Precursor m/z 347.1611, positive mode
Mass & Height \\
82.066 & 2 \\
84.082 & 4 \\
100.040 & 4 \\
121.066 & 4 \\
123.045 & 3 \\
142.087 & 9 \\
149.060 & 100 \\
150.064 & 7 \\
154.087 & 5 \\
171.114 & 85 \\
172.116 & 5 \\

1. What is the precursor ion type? [M+H]+
2. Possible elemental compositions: C14H29F2O3PS (-1.4 ppm), C18H22N2O5 (+2.7 ppm), C10H26N4O7S (+4.6 ppm), C14H28ClFO6 (-5.8 ppm), C15H26N2O5S (-7.0 ppm); 65 CHNOPSFCl formulas within 10 ppm
3. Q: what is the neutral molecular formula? C18H22N2O5
4. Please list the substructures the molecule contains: amide, carbamate, benzene ring, pyrrolidine
5. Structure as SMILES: O=C(Cc1ccc2c(c1)OCCO2)N1CCC(CN2CCOC2=O)C1
6. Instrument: Bruker timsTOF Pro 2
7. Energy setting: 40 eV
8. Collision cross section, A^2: 180.9
